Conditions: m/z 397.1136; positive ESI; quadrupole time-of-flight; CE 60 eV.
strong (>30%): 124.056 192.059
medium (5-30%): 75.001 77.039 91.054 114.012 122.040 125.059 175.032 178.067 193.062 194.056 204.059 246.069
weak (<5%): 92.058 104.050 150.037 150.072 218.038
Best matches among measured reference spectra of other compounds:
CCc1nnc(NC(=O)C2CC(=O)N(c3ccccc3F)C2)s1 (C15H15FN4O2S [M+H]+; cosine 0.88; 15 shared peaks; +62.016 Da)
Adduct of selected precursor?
[M+H]+
Write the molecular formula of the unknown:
C20H17FN4O2S
Peak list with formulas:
204.059 C10H10N3S+, 192.059 C9H10N3S+, 175.032 C9H7N2S+, 124.056 C7H7FN+, 122.040 C7H5FN+, 114.012 C3H4N3S+, 91.054 C7H7+, 77.039 C6H5+
Annotated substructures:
amide, lactam, benzene ring, aryl fluoride
Any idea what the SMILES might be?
O=C(Nc1nnc(Cc2ccccc2)s1)C1CC(=O)N(c2ccccc2F)C1
